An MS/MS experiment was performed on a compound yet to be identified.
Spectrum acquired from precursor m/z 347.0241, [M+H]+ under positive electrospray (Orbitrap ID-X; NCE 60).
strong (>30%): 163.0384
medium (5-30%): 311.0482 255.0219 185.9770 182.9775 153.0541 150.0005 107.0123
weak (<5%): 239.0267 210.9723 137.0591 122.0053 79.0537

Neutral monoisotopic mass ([M+H]+): 347.0241 - 1.0073 = 346.0168 Da
Against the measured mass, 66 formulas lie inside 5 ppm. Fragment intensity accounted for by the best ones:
C10H12ClN6O2PS -0.1 ppm, 100%
C11H12Cl2N6OS -0.6 ppm, 100%
C14H7FN4O4S -1.1 ppm, 90%
C16H11ClN2O3S -3.1 ppm, 100%
No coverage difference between C16H11ClN2O3S and C11H12Cl2N6OS was observed; formula = C16H11ClN2O3S (-3.1 ppm, RDBE 12).
Subformula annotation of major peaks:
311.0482 C16H11N2O3S+, loss of hydrogen chloride (ClH)
255.0219 C13H7N2O2S+, loss of C3H5ClO
182.9775 C7H4ClN2S+, loss of C9H8O3
163.0384 C9H7O3+, loss of C7H5ClN2S
107.0123 C6H3O2+, loss of C10H9ClN2OS
Fragmentation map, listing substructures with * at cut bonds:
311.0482 *c1ccc(NC(=O)c2ccc3c(c2)OCCO3)c2scnc12
182.9775 *Nc1ccc(Cl)c2ncsc12
163.0384 *C(=O)c1ccc2c(c1)OCCO2
Our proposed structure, O=C(Nc1ccc(Cl)c2ncsc12)c1ccc2c(c1)OCCO2, matches the formula C16H11ClN2O3S.
